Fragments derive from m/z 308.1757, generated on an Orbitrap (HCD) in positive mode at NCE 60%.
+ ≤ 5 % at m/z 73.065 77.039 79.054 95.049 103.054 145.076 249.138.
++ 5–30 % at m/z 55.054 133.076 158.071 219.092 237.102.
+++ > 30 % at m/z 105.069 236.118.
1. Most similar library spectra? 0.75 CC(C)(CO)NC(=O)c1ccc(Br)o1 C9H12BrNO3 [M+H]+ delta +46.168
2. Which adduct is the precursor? [M+H]+
3. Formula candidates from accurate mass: C19H21N3O (-0.1 ppm), C11H22F5N3O (+0.4 ppm), C11H23ClFN7 (-1.1 ppm), C14H21F4N3 (+4.1 ppm), C12H18FN9 (+4.9 ppm); 8 CHNOPSFCl formulas within 5 ppm
4. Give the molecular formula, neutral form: C19H21N3O
5. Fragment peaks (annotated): 236.118 C15H14N3+, 219.092 C15H11N2+, 158.071 C9H8N3+, 145.076 C9H9N2+, 77.039 C6H5+, 55.054 C4H7+
6. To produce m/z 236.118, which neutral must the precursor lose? C4H8O
7. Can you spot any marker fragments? 77.039 = phenyl
8. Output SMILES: Cc1ccc2nc(NC(C)(C)CO)nc(-c3ccccc3)c2c1
